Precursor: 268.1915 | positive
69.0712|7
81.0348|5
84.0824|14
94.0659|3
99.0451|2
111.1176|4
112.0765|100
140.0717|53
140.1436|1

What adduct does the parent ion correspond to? [M+H]+. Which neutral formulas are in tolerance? C15H25NO3 (+2.9 ppm), C13H27F2NS (+3.7 ppm), C9H26N5O2P (+6.8 ppm); 8 CHNOPSFCl formulas within 10 ppm. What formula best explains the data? C15H25NO3. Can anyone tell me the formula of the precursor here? C15H26NO3+. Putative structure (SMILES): CC(C1CCCCC1)N(C)C(=O)C1CC(C(=O)O)C1. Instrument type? Bruker timsTOF Pro 2. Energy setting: 40 eV. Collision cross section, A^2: 166.0.
